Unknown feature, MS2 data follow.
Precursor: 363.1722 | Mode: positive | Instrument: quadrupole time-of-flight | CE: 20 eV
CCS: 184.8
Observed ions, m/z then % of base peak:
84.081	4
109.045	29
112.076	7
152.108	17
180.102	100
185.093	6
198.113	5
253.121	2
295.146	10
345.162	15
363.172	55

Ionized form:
[M+H]+
Monoisotopic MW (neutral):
362.1642
Major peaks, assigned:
345.162 C19H22FN2O3+, 295.146 C15H20FN2O3+, 180.102 C10H14NO2+, 112.076 C6H10NO+, 109.045 C7H6F+, 84.081 C5H10N+
Diagnostic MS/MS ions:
109.045 = fluorobenzyl; 84.081 = tetrahydropyridinium (piperidine type)
What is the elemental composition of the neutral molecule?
C19H23FN2O4
Best-matching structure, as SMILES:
O=C(O)CN(Cc1ccc(F)cc1)C(=O)C1CCCN(C(=O)C2CC2)C1
